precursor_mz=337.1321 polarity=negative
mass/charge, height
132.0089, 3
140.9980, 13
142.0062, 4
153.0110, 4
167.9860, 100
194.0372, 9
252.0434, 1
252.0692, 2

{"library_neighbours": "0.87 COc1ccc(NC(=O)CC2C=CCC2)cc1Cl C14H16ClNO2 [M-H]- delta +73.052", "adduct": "[M-H]-", "formula": "C17H23ClN2O3", "precursor_ion": "C17H22ClN2O3-", "smiles": "CN(C(=O)Nc1cc(Cl)ccc1OCC1CCOC1)C1CCC1", "instrument": "Bruker timsTOF Pro 2", "collision_energy": "40 eV", "ccs": "184.0"}
